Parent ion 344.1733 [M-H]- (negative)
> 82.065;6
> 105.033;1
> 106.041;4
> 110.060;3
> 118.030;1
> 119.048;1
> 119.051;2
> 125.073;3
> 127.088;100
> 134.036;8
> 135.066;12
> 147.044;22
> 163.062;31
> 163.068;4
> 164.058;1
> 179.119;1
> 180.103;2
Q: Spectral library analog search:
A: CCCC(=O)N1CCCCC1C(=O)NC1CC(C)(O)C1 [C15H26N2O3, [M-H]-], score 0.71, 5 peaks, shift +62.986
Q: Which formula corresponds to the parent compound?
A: C17H23N5O3
Q: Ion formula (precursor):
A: C17H22N5O3-
Q: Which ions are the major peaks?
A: 163.062 C7H7N4O-; 147.044 C9H7O2-; 135.066 C6H7N4-; 134.036 C6H4N3O-; 127.088 C6H11N2O-; 106.041 C5H4N3-; 82.065 C5H8N-
Q: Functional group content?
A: amide, piperidine, furan
Q: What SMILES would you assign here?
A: CCCC(=O)N1CCCCC1C(=O)NCc1nc(-c2ccco2)n[nH]1
Q: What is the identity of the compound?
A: 1-butanoyl-N-{[3-(furan-2-yl)-1H-1,2,4-triazol-5-yl]methyl}piperidine-2-carboxamide
Q: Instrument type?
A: Bruker timsTOF Pro 2
Q: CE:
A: 60 eV
Q: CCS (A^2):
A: 186.4
